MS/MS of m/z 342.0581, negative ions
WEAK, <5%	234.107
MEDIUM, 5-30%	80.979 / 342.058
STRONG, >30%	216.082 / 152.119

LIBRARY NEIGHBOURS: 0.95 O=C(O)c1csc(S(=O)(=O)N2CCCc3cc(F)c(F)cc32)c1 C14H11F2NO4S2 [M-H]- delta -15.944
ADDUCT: [M-H]-
FORMULA: C13H17N3O4S2
PRECURSOR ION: C13H16N3O4S2-
FRAGMENTS: 216.082 C8H14N3O2S-; 152.119 C8H14N3-; 80.979 C4HS-
GROUPS: carboxylic acid; sulfonamide; thiophene; pyrazole
SMILES: CC(C)CCn1ccc(NS(=O)(=O)c2cc(C(=O)O)cs2)n1
NAME: 5-{[1-(3-methylbutyl)-1H-pyrazol-3-yl]sulfamoyl}thiophene-3-carboxylic acid
INSTRUMENT: Bruker timsTOF Pro 2
COLLISION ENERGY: 20 eV
CCS: 170.5
